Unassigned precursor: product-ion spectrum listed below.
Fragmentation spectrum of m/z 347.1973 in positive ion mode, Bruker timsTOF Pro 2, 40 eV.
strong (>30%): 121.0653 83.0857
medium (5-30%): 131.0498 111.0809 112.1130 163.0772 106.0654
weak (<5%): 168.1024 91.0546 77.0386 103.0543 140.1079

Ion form [M+H]+; neutral M computed as 347.1973 - 1.0073 = 346.1900.
Of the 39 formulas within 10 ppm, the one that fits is C19H26N2O4 (+2.2 ppm, RDBE 8).
Going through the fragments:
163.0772 C10H11O2+, loss of C9H16N2O2
131.0498 C9H7O+, loss of C10H20N2O3
121.0653 C8H9O+, loss of C11H18N2O3
112.1130 C7H14N+, loss of C12H13NO4
111.0809 C7H11O+, loss of C12H16N2O3
106.0654 C7H8N+, loss of C12H19NO4
83.0857 C6H11+, loss of C13H16N2O4
Structure: COC(=O)CC(NC(=O)CNC(=O)C1CCCCC1)c1ccccc1 (C19H26N2O4).
